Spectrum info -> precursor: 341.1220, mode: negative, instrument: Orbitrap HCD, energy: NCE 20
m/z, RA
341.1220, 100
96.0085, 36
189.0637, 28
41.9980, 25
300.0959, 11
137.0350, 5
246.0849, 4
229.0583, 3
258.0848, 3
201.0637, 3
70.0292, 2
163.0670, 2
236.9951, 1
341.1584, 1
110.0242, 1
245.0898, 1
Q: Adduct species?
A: [M-H]-
Q: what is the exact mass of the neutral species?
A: 342.1304
Q: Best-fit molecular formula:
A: C15H17F3N4O2
Q: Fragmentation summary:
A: 300.0959 C13H13F3N3O2-, 189.0637 C8H8F3N2-, 137.0350 C6H5N2O2-, 41.9980 CNO-
Q: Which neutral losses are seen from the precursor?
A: C2H3N (acetonitrile) to 300.0959
Q: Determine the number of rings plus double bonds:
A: 8
Q: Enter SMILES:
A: Cc1cc(CNC(=O)Cn2nc(C(F)(F)F)c3c2CCCC3)on1
